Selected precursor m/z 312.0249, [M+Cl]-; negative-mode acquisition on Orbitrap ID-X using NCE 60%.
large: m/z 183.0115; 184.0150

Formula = C9H15N3O3S2
